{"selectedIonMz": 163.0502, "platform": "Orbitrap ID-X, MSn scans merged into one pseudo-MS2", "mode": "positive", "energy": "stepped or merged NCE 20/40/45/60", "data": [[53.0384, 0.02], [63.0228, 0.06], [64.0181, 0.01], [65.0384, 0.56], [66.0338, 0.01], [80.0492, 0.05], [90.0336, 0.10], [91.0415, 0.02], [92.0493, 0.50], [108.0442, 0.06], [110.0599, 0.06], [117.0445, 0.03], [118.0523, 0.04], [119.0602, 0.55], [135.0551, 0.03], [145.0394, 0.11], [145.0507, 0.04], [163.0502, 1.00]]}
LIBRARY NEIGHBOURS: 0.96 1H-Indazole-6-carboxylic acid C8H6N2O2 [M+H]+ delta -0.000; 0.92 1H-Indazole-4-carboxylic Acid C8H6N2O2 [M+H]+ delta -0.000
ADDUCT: [M+H]+
NEUTRAL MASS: 162.0429
FORMULA: C8H6N2O2
FRAGMENTS: 145.0394 C8H5N2O+, 119.0602 C7H7N2+, 118.0523 C7H6N2+
NAME: 1H-indazole-5-carboxylic Acid
SMILES: O=C(O)c1ccc2[nH]ncc2c1
